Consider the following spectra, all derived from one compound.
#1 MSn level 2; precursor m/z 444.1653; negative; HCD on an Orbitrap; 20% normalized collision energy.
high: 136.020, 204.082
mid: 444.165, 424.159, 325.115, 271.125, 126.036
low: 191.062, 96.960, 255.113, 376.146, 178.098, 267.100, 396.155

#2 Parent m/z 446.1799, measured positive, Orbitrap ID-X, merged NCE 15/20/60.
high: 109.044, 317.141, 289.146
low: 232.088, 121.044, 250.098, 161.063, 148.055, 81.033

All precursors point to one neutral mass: 445.1726 from 444.1653 as [M-H]-, 445.1726 from 446.1799 as [M+H]+.
Determine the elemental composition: C22H22F3N5O2. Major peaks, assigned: from the [M-H]- precursor, 424.159 C22H20F2N5O2-, 136.020 C7H3FNO-. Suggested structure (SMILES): CCc1c(C(=O)N(CC)CC(=O)Nc2c(F)cccc2F)nnn1Cc1ccc(F)cc1.
